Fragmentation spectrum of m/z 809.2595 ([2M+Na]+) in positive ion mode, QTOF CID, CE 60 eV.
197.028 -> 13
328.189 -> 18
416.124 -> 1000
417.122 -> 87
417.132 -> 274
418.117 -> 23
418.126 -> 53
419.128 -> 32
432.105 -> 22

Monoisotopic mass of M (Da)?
393.1358
Formula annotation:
C18H23N3O5S
